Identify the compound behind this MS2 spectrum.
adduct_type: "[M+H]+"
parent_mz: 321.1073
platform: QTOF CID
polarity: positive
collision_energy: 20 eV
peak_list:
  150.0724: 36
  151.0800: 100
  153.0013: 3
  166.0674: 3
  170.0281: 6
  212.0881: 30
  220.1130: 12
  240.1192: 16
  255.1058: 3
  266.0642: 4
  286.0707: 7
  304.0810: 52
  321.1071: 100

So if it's [M+H]+, the molecule itself is 321.1073 - 1.0073 = 320.1000 Da.
My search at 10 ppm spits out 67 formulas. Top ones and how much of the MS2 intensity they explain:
C16H17FN2O2S +1.7 ppm, 98%
C13H18F2N2O3S -1.9 ppm, 98%
C8H21FN4O4S2 +3.7 ppm, 99%
C13H16ClF3N4 -4.8 ppm, 97%
C10H19F3N2O4S -5.4 ppm, 97%
Fragment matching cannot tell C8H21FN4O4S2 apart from C16H17FN2O2S; the correct formula is C16H17FN2O2S (+1.7 ppm, RDBE 9).
Sub-formulas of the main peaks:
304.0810 C16H15FNO2S+, loss of ammonia (H3N)
286.0707 C16H13FNOS+, loss of H5NO
240.1192 C16H15FN+, loss of H3NO2S
212.0881 C14H11FN+, loss of C2H7NO2S
170.0281 C7H8NO2S+, loss of C9H10FN
150.0724 C9H9FN+, loss of C7H9NO2S
Substructure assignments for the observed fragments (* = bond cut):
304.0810 *S(=O)(=O)c1ccccc1CN1CCCc2cccc(F)c21
240.1192 *c1ccccc1CN1CCCc2cccc(F)c21
170.0281 *Cc1ccccc1S(N)(=O)=O
150.0724 *N1CCCc2cccc(F)c21
Identified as NS(=O)(=O)c1ccccc1CN1CCCc2cccc(F)c21 (molecular formula C16H17FN2O2S).
